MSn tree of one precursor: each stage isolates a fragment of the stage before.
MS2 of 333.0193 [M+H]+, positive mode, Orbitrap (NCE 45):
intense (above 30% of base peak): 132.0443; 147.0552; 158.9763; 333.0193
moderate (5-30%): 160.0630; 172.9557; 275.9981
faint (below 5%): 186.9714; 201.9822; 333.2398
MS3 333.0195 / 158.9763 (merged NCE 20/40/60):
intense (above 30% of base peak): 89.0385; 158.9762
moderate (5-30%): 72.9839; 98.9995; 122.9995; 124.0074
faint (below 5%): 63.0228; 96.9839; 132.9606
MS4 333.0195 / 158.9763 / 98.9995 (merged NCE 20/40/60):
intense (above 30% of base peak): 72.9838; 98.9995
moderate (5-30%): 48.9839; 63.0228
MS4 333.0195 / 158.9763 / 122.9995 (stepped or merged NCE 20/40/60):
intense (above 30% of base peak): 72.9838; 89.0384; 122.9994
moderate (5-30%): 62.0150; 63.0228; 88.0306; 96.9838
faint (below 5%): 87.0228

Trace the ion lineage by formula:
C16H11Cl2N2O2+, minus C9H6N2O2 gives C7H5Cl2+, minus C2HCl gives C5H4Cl+
C16H11Cl2N2O2+, minus C9H6N2O2 gives C7H5Cl2+, minus ClH gives C7H4Cl+
formula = C16H10Cl2N2O2
name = 3-[2-(3,4-dichlorophenyl)-2-oxoethyl]-4(3H)-quinazolinone
smiles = O=C(Cn1cnc2ccccc2c1=O)c1ccc(Cl)c(Cl)c1
